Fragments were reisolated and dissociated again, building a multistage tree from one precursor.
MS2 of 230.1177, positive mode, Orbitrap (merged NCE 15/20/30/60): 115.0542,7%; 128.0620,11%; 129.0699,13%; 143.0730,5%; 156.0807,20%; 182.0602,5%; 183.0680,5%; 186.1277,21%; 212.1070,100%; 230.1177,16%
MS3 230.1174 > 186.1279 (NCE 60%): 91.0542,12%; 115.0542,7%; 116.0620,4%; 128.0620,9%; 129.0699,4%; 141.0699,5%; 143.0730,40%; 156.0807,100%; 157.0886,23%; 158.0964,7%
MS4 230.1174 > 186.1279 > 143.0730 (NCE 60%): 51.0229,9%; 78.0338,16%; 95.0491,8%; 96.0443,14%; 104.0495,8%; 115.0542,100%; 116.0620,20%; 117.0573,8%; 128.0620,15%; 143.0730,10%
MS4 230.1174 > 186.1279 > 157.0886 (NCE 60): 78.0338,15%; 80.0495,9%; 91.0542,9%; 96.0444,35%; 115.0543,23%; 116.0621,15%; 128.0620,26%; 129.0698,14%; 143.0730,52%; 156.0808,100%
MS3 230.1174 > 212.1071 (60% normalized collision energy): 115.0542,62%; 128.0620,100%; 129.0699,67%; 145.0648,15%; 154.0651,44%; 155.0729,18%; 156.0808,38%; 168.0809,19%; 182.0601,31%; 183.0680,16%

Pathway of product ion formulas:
C14H16NO2+ -(CO2)-> C13H16N+ -(C3H7)-> C10H9N+
C14H16NO2+ -(CO2)-> C13H16N+ -(C2H5)-> C11H11N+
C14H16NO2+ -(H2O)-> C14H14NO+
adduct	[M+H]+
formula	C14H15NO2
smiles	CCn1cc(-c2ccccc2)c(C(=O)O)c1C
name	1-Ethyl-2-methyl-4-phenyl-1H-pyrrole-3-carboxylic acid
